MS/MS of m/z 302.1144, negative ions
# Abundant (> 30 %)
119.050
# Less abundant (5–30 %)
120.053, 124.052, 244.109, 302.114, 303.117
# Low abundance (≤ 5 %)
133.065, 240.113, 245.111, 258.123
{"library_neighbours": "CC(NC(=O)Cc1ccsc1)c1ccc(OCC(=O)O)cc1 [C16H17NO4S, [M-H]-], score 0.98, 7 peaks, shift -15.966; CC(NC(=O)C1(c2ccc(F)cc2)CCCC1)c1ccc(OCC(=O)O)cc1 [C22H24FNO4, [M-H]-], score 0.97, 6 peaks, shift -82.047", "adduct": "[M-H]-", "candidate_formulas": "C15H17N3O4 (-0.8 ppm), C9H18N7O3P (+2.6 ppm), C12H18FN3O5 (-4.5 ppm); 36 CHNOPSFCl formulas within 10 ppm", "formula": "C15H17N3O4", "fragments": "244.109 C13H14N3O2-; 124.052 C5H6N3O-; 119.050 C8H7O-", "rdbe": "9", "groups": "carboxylic acid, amide, benzene ring, imidazole", "smiles": "CC(NC(=O)c1cn(C)cn1)c1ccc(OCC(=O)O)cc1", "instrument": "Bruker timsTOF Pro 2", "collision_energy": "20 eV", "ccs": "191.9"}
